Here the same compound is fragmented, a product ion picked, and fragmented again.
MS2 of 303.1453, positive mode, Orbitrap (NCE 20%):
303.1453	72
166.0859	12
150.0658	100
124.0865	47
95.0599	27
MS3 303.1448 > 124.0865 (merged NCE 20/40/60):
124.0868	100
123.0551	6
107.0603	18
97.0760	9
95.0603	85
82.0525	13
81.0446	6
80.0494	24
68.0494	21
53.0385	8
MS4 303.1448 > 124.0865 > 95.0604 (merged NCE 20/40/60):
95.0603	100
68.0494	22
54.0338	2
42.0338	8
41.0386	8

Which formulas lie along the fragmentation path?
C15H19N4O3+ -(C9H9NO3)-> C6H10N3+ -(CH3N)-> C5H7N2+
Adduct	[M+H]+
Formula	C15H18N4O3
Name	N-(3,4-DIMETHOXYPHENYL)-1H,4H,5H,6H,7H-IMIDAZO[4,5-C]PYRIDINE-5-CARBOXAMIDE
Smiles	c1cc(NC(=O)N2CCc3nc[nH]c3C2)cc(OC)c1OC
